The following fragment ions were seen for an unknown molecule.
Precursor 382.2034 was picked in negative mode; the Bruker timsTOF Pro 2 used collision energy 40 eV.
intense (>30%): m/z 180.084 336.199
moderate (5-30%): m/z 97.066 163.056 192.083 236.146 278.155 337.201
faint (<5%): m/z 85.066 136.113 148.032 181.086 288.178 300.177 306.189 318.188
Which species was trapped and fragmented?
[M+HCOO]-
Which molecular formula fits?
C19H28FNO3
Which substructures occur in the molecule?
amide; alcohol; benzene ring; aryl fluoride
Output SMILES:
CC(CC(=O)NCC(C)(C)C1(O)CCOCC1)c1ccc(F)cc1
